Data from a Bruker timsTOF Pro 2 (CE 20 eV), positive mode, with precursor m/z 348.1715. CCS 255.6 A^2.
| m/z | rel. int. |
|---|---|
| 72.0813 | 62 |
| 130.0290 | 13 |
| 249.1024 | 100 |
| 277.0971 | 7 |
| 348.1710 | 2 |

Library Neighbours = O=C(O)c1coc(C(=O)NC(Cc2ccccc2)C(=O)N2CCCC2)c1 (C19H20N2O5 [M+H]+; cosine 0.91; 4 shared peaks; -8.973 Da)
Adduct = [M+H]+
Candidate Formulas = C9H24F2N7O3P (-1.2 ppm), C21H21N3O2 (+2.4 ppm), C16H22ClN7 (+4.9 ppm), C10H27ClFN7OS (-8.1 ppm); 52 CHNOPSFCl formulas within 10 ppm
Formula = C21H21N3O2
Fragments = 277.0971 C17H13N2O2+, 249.1024 C16H13N2O+, 130.0290 C8H4NO+, 72.0813 C4H10N+
Name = 3-cyano-N-[1-oxo-3-phenyl-1-(pyrrolidin-1-yl)propan-2-yl]benzamide
Smiles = N#Cc1cccc(C(=O)NC(Cc2ccccc2)C(=O)N2CCCC2)c1
